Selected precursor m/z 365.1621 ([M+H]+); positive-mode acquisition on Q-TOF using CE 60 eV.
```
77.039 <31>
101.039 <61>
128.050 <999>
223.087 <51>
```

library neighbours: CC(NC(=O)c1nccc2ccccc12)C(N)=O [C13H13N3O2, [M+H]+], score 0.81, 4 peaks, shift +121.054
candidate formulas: C20H20N4O3 (+3.5 ppm), C20H20F4N2 (-3.9 ppm), C18H30Cl2O3 (-6.5 ppm); 76 CHNOPSFCl formulas within 10 ppm
formula: C20H20N4O3
diagnostic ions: 77.039 = phenyl
smiles: c1cc2ccccc2nc1C(=O)N1CCC2CCC21c1nnc(COC)o1
